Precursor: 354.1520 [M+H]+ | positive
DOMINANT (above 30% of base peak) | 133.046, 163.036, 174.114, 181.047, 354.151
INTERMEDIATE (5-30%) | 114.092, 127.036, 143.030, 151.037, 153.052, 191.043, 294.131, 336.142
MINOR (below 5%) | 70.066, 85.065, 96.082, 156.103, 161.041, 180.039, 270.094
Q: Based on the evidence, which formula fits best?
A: C18H21F2NO4
Q: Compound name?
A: 3-{1-[2-(2,3-difluorophenyl)cyclopropyl]-N-[(oxolan-2-yl)methyl]formamido}propanoic acid
Q: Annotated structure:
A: O=C(O)CCN(CC1CCCO1)C(=O)C1CC1c1cccc(F)c1F
Q: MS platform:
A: Bruker timsTOF Pro 2
Q: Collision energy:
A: 20/40/60 eV combined
Q: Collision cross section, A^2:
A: 179.8
